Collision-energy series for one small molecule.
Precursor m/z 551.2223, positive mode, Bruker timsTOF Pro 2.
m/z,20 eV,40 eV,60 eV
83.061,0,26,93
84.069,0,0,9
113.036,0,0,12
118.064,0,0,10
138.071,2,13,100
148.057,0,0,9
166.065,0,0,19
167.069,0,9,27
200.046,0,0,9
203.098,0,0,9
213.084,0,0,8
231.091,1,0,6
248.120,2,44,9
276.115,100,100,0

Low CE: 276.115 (C14H15FN3O2+) most intense. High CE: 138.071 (C8H9FN+) most intense.
Q: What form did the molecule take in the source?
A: [2M+H]+
Q: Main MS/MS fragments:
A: 276.115 C14H15FN3O2+, 138.071 C8H9FN+, 83.061 C4H7N2+
Q: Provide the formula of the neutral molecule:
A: C14H14FN3O2
Q: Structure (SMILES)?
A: N#CCCC1NC(=O)C(Cc2cccc(F)c2)NC1=O
